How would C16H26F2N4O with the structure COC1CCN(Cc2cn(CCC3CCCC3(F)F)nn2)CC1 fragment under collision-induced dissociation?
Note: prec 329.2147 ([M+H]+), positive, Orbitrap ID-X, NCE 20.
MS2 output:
S (30-100%): 329.215
M (5-30%): 128.107, 168.126, 269.182, 301.209
W (0-5%): 167.118, 186.109, 243.167, 297.189
